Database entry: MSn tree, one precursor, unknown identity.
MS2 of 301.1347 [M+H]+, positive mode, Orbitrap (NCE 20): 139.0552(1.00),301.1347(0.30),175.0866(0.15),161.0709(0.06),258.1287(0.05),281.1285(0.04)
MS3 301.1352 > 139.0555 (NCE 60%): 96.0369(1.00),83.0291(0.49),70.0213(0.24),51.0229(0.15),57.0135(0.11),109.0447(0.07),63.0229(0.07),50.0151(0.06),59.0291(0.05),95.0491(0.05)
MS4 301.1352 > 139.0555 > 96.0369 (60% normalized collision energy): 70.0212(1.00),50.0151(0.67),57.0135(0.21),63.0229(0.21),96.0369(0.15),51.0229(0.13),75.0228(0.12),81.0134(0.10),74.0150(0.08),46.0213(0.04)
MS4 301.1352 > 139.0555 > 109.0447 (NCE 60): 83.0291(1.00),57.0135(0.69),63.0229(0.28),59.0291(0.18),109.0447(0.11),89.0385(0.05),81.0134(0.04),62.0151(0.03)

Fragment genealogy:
C17H18FN2O2+ -(C9H10N2O)-> C8H8FO+ -(C2H3O)-> C6H5F+
C17H18FN2O2+ -(C9H10N2O)-> C8H8FO+ -(CH2O)-> C7H6F+
1. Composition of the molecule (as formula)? C17H17FN2O2
2. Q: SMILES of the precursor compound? COc1cccc(CNc2ccc3c(c2)C(=O)NCC3)c1F
